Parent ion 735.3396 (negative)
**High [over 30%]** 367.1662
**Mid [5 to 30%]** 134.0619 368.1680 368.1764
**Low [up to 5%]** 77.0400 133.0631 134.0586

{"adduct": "[2M-H]-", "formula": "C21H24N2O4", "fragments": "367.1662 C21H23N2O4-, 134.0619 C8H8NO-", "groups": "carboxylic acid, amide, tertiary amine, benzene ring, morpholine", "smiles": "CN(CC1OCCN(C)C1c1ccccc1)C(=O)c1cccc(C(=O)O)c1", "instrument": "Bruker timsTOF Pro 2", "collision_energy": "stepped 20/40/60 eV", "ccs": "263.7"}
